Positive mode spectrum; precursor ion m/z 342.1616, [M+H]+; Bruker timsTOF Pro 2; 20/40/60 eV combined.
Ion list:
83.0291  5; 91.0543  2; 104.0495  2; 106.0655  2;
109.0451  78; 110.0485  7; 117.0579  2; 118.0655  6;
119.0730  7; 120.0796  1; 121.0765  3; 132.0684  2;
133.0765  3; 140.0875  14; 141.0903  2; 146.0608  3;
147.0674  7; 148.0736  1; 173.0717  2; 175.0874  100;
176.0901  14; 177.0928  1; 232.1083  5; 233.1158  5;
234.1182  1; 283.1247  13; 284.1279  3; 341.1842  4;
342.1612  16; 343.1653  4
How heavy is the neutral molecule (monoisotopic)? 341.1540. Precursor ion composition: C19H21FN3O2+. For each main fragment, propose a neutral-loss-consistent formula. 283.1247 C17H16FN2O+; 147.0674 C9H9NO+; 140.0875 C8H11FN+; 119.0730 C8H9N+; 109.0451 C7H6F+. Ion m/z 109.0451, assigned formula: C7H6F+. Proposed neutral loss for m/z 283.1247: C2H5NO. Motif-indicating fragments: 109.0451 = fluorobenzyl, 91.0543 = benzyl/tropylium. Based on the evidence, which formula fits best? C19H20FN3O2. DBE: 11. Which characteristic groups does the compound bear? amide, lactam, aniline nitrogen, benzene ring, aryl fluoride. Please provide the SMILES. CN(Cc1ccc(F)cc1)C(=O)CNc1ccc2c(c1)NC(=O)CC2.
